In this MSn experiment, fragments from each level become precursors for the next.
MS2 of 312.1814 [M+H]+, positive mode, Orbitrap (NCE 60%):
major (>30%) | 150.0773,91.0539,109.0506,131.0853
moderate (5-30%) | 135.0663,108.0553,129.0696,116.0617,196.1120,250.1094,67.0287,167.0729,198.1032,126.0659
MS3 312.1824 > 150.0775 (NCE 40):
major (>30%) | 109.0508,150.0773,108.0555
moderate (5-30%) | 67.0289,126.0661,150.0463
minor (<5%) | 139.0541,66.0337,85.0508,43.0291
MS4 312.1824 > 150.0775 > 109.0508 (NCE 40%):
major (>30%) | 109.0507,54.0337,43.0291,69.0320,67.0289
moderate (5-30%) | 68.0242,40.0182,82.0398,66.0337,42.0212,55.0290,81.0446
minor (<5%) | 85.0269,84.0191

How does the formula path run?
C17H22N5O+ -(C11H14O)-> C6H8N5+ -(C2H3N)-> C4H5N4+
FORMULA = C17H21N5O
SMILES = CCC(CNc1cc(C)nc2ncnn12)(OC)c1ccccc1
